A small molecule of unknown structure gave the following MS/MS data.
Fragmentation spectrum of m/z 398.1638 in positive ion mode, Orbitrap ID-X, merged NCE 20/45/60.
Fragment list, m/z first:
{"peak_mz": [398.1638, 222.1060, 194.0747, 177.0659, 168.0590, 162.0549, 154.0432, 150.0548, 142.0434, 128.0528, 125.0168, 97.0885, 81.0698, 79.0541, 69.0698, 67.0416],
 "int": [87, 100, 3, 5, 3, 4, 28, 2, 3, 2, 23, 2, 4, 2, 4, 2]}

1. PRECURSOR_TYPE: [M+H]+
2. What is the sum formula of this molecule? C20H23N5O2S
3. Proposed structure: COc1ccc2c(=O)n(CC3CCN(c4nnc(C5CC5)s4)CC3)cnc2c1
